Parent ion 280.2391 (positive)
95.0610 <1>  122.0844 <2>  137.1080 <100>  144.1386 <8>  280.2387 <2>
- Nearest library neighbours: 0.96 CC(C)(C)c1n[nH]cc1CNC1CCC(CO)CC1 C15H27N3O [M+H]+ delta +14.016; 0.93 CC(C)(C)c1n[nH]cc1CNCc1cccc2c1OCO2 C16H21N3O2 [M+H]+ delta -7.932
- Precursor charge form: [M+H]+
- Neutral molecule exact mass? 279.2311
- Formula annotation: C16H29N3O
- Assigned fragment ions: 144.1386 C8H18NO+; 137.1080 C8H13N2+
- Proposed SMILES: C(C)(C)C1OCCC1CNCc1c[nH]nc1C(C)(C)C
- MS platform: Bruker timsTOF Pro 2
- Energy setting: 20 eV
- Collision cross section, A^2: 170.1
